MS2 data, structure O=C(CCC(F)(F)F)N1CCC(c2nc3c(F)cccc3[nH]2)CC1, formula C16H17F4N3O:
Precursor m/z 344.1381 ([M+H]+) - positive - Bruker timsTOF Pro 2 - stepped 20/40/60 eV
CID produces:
77.0206=33 "C3H3F2+"
82.0660=38 "C5H8N+"
94.0658=20
97.0266=33 "C3H4F3+"
125.0216=49 "C4H4F3O+"
125.0516=35
137.0517=62
174.0595=27
175.0669=31 "C10H8FN2+"
177.0827=25 "C10H10FN2+"
187.0673=37
188.0748=28 "C11H9FN2+"
189.0823=21 "C11H10FN2+"
190.0847=34
203.0990=193
218.1098=73
220.1255=278
326.1285=46 "C16H16F4N3+"
344.1390=999 "C16H18F4N3O+"
